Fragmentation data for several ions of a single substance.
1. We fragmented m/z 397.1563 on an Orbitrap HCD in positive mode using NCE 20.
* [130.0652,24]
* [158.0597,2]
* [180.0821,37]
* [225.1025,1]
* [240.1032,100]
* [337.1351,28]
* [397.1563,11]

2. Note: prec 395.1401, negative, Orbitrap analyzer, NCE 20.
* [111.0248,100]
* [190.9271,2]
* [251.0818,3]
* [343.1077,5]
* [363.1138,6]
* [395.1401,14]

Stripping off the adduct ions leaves 396.1490 from 397.1563 as [M+H]+, 396.1474 from 395.1401 as [M-H]-.
Empirical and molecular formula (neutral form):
C22H21FN2O4
For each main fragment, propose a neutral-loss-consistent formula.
from the [M-H]- precursor, 363.1138 C21H16FN2O3-; 343.1077 C21H15N2O3-; 251.0818 C15H11N2O2-; 111.0248 C6H4FO-
Q: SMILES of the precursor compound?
COC(=O)C1CC(Oc2ccccc2F)CN1C(=O)Cc1c[nH]c2ccccc12
